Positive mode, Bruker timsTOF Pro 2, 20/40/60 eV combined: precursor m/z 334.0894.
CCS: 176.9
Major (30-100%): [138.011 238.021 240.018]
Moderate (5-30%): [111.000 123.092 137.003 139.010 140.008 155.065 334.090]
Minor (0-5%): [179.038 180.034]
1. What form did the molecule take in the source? [M+H]+
2. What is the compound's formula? C15H16ClN5S
3. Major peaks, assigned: 238.021 C10H9ClN3S+, 155.065 C7H11N2S+, 123.092 C7H11N2+, 111.000 C6H4Cl+
4. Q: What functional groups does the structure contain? thioether, benzene ring, pyrazole, aryl chloride
5. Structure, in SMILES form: Cc1cc(C)n(CCSc2nnc(-c3ccc(Cl)cc3)[nH]2)n1
